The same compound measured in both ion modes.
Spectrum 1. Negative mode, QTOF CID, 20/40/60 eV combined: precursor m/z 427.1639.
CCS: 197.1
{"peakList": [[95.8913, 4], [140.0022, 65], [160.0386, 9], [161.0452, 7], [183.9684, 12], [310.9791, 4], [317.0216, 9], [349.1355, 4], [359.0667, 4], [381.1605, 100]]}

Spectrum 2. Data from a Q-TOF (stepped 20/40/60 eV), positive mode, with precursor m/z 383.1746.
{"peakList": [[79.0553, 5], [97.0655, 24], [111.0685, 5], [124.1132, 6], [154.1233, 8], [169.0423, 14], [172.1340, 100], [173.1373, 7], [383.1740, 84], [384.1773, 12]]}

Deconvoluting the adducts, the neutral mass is 382.1657 from 427.1639 as [M+HCOO]-, 382.1673 from 383.1746 as [M+H]+.
formula	C19H27ClN2O4
fragments	from the [M+H]+ precursor, 172.1340 C9H18NO2+, 169.0423 C9H10ClO+, 154.1233 C9H16NO+, 124.1132 C8H14N+, 97.0655 C6H9O+
smiles	COc1ccc(CCNC(=O)N2CC(C)OC3(CCOCC3)C2)c(Cl)c1
